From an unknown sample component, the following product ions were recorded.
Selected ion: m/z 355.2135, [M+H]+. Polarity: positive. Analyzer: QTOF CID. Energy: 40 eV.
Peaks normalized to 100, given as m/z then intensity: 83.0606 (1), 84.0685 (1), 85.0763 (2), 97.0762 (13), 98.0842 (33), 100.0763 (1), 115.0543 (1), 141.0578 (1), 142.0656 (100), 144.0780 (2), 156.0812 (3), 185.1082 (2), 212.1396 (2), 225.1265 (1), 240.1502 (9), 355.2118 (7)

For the [M+H]+ case the neutral comes to 355.2135 - 1.0073 = 354.2062 Da.
Q: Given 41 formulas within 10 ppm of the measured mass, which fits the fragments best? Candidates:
C20H26N4O2 +1.8 ppm, 99%
C13H23FN10O +6.2 ppm, 99%
C15H24F2N8 -8.4 ppm, 92%
C16H22N10 +9.4 ppm, 97%
C25H26N2 -9.5 ppm, 91%
Tied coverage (C20H26N4O2 / C13H23FN10O). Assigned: C20H26N4O2 | +1.8 ppm | RDBE 10
Product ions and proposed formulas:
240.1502 C15H18N3+, loss of C5H9NO2
156.0812 C11H10N+, loss of C9H17N3O2
142.0656 C10H8N+, loss of C10H19N3O2
98.0842 C5H10N2+, loss of C15H17N2O2
97.0762 C5H9N2+, loss of C15H18N2O2
Substructure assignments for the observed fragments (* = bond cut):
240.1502 *CN1CCN(Cc2cccc3cccnc23)CC1
142.0656 *Cc1cccc2cccnc12
So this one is 1-(morpholin-4-yl)-2-{4-[(quinolin-8-yl)methyl]piperazin-1-yl}ethan-1-one, C20H26N4O2, with SMILES O=C(CN1CCN(Cc2cccc3cccnc23)CC1)N1CCOCC1.
